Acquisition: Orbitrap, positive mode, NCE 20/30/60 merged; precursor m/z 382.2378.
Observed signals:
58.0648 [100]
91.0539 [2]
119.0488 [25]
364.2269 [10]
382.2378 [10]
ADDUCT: [M+H]+
FORMULA: C24H31NO3
SMILES: c1cc(C)ccc1C(=O)Oc1ccc(C(CN(C)C)C2(O)CCCCC2)cc1
NAME: Ansofaxine
